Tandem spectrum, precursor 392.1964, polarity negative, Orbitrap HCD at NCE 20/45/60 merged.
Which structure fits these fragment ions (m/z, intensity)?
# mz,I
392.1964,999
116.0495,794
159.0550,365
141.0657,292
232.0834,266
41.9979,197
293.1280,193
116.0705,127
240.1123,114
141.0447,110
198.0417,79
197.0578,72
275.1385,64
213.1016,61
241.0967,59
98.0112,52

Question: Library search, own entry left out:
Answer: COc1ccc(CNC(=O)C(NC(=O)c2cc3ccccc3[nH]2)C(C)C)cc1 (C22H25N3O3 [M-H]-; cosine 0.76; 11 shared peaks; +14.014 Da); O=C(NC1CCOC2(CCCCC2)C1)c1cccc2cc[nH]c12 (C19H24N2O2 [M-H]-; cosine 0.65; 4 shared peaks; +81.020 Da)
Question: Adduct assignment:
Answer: [M-H]-
Question: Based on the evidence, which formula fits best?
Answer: C23H27N3O3
Question: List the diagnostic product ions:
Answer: 41.9979 = cyanate
Question: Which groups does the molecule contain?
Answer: amide, methoxy, benzene ring, indole
Question: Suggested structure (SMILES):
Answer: COc1ccc(CCNC(=O)C(NC(=O)c2cc3ccccc3[nH]2)C(C)C)cc1
Question: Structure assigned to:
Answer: EiM08-08651
